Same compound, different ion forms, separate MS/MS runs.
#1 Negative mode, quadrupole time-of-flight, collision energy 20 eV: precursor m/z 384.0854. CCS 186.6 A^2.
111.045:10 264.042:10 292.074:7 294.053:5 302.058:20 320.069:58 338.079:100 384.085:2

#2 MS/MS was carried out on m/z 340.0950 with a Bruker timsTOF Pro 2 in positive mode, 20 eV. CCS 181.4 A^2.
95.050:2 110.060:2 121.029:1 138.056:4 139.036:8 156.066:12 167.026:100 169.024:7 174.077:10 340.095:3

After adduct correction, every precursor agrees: 339.0872 from 384.0854 as [M+HCOO]-; 339.0877 from 340.0950 as [M+H]+.
1. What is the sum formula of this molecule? C16H18ClNO5
2. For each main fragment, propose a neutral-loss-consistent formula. from the [M+HCOO]- precursor, 338.079 C16H17ClNO5-, 320.069 C16H15ClNO4-, 302.058 C16H13ClNO3-, 264.042 C13H11ClNO3-, 111.045 C6H7O2-
3. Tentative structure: O=C(NC1CCOc2c(Cl)cccc21)C1=CC(O)C(O)C(O)C1
4. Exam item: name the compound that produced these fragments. (3R,4S,5R)-N-(8-chloro-3,4-dihydro-2H-1-benzopyran-4-yl)-3,4,5-trihydroxycyclohex-1-ene-1-carboxamide
